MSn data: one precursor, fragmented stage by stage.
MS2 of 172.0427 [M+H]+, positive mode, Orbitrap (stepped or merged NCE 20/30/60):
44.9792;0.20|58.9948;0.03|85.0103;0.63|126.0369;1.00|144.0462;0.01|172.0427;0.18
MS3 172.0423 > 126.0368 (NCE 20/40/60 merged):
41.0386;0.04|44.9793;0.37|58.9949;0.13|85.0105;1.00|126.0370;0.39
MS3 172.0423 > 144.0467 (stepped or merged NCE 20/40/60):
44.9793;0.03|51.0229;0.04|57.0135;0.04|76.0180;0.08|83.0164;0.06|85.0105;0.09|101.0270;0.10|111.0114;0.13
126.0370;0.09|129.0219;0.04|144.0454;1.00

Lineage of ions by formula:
C7H10NO2S+ -(CH2O2)-> C6H8NS+
C7H10NO2S+ -(CO)-> C6H10NOS+
- Top-ranked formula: C7H9NO2S
- In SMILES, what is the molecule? Cc1nc(CC(=O)O)c(C)s1
